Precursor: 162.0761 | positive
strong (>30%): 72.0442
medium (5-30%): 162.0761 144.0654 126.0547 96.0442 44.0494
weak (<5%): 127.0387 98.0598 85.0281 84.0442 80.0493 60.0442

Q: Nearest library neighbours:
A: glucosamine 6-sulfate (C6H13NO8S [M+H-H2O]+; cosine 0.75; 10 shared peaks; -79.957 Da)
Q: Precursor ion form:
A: [M+H-H2O]+
Q: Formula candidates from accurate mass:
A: C6H13NO5 (+0.1 ppm), C7H17NS2 (-4.8 ppm)
Q: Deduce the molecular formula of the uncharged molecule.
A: C6H13NO5
Q: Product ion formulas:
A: 144.0654 C6H10NO3+, 126.0547 C6H8NO2+, 96.0442 C5H6NO+, 72.0442 C3H6NO+, 44.0494 C2H6N+
Q: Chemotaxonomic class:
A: Organooxygen compounds / Carbohydrates and carbohydrate conjugates
Q: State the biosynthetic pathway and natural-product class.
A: Carbohydrates > Aminosugars and aminoglycosides
Q: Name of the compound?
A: D-Galactosamine
Q: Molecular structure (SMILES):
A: NC1C(O)OC(CO)C(O)C1O
Q: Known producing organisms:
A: Escherichia coli
Q: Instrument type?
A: Orbitrap ID-X
Q: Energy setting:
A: NCE 15%
